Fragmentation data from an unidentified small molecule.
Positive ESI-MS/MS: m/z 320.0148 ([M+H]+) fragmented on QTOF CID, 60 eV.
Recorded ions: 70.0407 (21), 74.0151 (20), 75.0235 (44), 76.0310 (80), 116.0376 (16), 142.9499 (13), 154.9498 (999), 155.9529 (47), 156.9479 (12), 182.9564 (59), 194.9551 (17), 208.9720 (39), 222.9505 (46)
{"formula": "C12H10BrN5O", "smiles": "Brc1cccc(-c2noc(CCn3cncn3)n2)c1", "name": "3-(3-bromophenyl)-5-[2-(1H-1,2,4-triazol-1-yl)ethyl]-1,2,4-oxadiazole"}
